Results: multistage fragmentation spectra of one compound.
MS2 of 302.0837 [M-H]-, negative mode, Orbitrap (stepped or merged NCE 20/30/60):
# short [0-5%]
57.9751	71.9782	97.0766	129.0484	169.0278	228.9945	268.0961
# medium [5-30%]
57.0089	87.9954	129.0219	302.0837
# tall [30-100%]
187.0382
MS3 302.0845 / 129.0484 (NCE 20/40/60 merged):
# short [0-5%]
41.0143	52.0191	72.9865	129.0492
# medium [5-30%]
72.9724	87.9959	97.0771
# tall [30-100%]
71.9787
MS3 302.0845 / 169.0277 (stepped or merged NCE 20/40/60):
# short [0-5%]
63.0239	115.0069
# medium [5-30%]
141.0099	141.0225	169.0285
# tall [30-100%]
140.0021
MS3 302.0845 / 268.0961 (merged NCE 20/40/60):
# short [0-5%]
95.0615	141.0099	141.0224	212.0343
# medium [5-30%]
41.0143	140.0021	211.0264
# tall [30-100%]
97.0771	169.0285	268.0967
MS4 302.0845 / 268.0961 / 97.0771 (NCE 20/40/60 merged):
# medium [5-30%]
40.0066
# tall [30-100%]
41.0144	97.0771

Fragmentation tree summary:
C11H17ClN5OS-, minus C6H8ClN3O gives C5H9N2S-
C11H17ClN5OS-, minus C5H11NOS gives C6H6ClN4-
C11H17ClN5OS-, minus H2S gives C11H15ClN5O-, minus C6H6ClN3O gives C5H9N2-
1. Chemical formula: C11H18ClN5OS
2. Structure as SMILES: Clc1c(C)nn(C)c1C(=O)NNC(=S)NCCCC
